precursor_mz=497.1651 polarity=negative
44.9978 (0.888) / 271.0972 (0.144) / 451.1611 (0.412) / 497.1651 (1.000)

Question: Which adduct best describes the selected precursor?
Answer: [M+HCOO]-
Question: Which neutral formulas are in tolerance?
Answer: C22H28O10 (-3.0 ppm), C18H24F4N4O5 (-3.1 ppm), C22H19F3N8 (-3.5 ppm); 131 CHNOPSFCl formulas within 5 ppm
Question: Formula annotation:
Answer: C22H28O10
Question: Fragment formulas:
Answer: 451.1611 C22H27O10-, 271.0972 C16H15O4-, 44.9978 CHO2-
Question: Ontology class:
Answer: Organoheterocyclic compounds > Benzopyrans > 1-benzopyrans
Question: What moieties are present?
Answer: alcohol; methoxy; glycoside; benzene ring
Question: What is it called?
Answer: 5-O-Methylvisammioside
Question: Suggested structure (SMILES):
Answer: COc1c2c(cc3oc(C)cc(=O)c13)OC(C(C)(C)OC1OC(CO)C(O)C(O)C1O)C2
Question: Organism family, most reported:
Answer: Apiaceae
Question: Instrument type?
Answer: Orbitrap ID-X
Question: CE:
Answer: NCE 15%
